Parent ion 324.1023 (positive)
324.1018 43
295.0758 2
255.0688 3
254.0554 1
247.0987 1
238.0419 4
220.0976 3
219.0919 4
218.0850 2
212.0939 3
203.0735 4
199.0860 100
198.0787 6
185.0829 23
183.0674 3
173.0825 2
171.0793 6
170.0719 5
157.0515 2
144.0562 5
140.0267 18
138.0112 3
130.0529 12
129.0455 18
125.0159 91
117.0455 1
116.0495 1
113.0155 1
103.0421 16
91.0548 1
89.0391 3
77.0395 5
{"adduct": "[M+H]+", "neutral_mass": "323.0938", "candidate_formulas": "C17H14ClN5 (+3.9 ppm), C12H19F2N3OS2 (+3.9 ppm), C9H18ClN7O2S (+5.9 ppm); 65 CHNOPSFCl formulas within 10 ppm", "formula": "C17H14ClN5", "fragments": "199.0860 C10H9N5+, 185.0829 C10H9N4+, 125.0159 C7H6Cl+", "smiles": "c1(C)nnc2c3ccccc3c(NCc3ccccc3Cl)nn12", "instrument": "Bruker timsTOF Pro 2", "collision_energy": "40 eV", "ccs": "174.9"}
